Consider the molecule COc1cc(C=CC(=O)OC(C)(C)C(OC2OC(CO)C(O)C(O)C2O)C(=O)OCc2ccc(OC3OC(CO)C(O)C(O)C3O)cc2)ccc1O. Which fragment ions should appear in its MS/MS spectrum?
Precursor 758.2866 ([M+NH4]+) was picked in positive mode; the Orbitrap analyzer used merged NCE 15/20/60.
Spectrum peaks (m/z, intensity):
Large, 30-100%: [311.1128 [C15H19O7+]	177.0549 [C10H9O3+]	145.0285 [C9H5O2+]	107.0490 [C7H7O+]]
Medium, 5-30%: [283.0969	117.0334 [C8H5O+]]
Small, 0-5%: [339.1074 [C16H19O8+]	301.1073 [C17H17O5+]	293.1026 [C15H17O6+]	159.0441 [C10H7O2+]	151.0389 [C8H7O3+]	149.0598 [C9H9O2+]	95.0490 [C6H7O+]	89.0384 [C7H5+]	79.0540 [C6H7+]]
